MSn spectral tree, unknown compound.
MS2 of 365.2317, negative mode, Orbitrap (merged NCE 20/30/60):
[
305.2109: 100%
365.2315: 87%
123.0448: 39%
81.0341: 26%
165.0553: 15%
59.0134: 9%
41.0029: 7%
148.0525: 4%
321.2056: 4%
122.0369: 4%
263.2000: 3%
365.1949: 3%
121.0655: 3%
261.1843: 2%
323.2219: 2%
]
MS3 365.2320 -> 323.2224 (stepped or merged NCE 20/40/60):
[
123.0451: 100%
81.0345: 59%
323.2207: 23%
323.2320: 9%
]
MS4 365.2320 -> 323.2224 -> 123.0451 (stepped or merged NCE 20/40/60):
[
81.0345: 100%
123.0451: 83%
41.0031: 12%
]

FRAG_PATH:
C21H33O5- -(C2H2O)-> C19H31O4- -(C12H24O2)-> C7H7O2-
Q: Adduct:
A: [M-H]-
Q: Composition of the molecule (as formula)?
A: C21H34O5
Q: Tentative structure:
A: CC(=O)OC(CCCCCCCCCC(C)O)Cc1cc(O)cc(O)c1
